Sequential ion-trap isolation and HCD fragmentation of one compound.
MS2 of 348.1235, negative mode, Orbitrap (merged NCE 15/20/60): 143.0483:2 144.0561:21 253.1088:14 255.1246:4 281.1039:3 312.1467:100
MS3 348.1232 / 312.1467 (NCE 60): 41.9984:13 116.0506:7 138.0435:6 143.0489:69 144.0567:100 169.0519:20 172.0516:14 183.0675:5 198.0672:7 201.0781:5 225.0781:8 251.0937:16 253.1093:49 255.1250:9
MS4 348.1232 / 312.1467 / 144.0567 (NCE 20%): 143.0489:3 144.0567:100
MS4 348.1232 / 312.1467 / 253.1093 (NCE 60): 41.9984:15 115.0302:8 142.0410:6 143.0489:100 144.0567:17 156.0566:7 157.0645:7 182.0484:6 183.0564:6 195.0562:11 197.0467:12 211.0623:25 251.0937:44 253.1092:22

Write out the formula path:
C16H19ClN5O2-, minus ClH gives C16H18N5O2-, minus C8H12N2O2 gives C8H6N3-
C16H19ClN5O2-, minus ClH gives C16H18N5O2-, minus C2H5NO gives C14H13N4O-
Question: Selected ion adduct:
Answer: [M+Cl]-
Question: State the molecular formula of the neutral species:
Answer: C16H19N5O2
Question: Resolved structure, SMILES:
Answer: CNC(=O)C1CCCCN1C(=O)c1cccc(-c2ncn[nH]2)c1
